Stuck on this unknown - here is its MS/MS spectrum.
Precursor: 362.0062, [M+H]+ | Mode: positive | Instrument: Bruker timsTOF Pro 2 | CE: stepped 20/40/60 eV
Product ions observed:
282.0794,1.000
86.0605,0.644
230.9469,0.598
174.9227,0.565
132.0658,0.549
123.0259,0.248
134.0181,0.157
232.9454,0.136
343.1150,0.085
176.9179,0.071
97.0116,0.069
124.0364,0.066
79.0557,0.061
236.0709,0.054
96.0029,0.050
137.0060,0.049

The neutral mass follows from [M+H]+ as 362.0062 - 1.0073 = 360.9989 Da.
The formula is C13H16BrNO4S (+1.6 ppm, RDBE 6).
The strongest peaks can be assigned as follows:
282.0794 C13H16NO4S+, loss of hydrogen bromide (BrH)
230.9469 C8H8BrOS+, loss of C5H9NO3
174.9227 C5H4BrS+, loss of C8H13NO4
134.0181 C8H6S+, loss of C5H11BrNO4
132.0658 C5H10NO3+, loss of C8H7BrOS
123.0259 C7H7S+, loss of C6H10BrNO4
97.0116 C5H5S+, loss of C8H12BrNO4
96.0029 C5H4S+, loss of C8H13BrNO4
86.0605 C4H8NO+, loss of C9H9BrO3S
Our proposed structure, O=C(O)C1CN(C(=O)CCCc2ccc(Br)s2)CCO1, matches the formula C13H16BrNO4S.
